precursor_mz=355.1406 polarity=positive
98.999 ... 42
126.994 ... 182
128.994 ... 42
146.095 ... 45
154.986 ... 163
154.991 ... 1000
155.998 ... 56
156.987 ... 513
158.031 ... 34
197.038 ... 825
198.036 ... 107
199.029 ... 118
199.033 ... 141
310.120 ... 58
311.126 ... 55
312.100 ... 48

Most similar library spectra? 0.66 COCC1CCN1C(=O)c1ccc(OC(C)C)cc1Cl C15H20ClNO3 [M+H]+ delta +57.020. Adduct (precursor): [M+H]+. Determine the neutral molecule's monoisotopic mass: 354.1346. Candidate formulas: C18H18N4O4 (+1.5 ppm), C15H25ClF2N2OS (-3.1 ppm), C17H23ClN2O4 (-3.7 ppm), C17H29Cl2FS (-5.0 ppm), C17H22O8 (+5.2 ppm); 77 CHNOPSFCl formulas within 10 ppm. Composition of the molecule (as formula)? C17H23ClN2O4. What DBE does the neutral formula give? 7. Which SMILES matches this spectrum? COCC1(C(N)=O)CCCN1C(=O)c1ccc(OC(C)C)cc1Cl. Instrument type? Bruker timsTOF Pro 2. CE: stepped 20/40/60 eV. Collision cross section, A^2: 271.4.
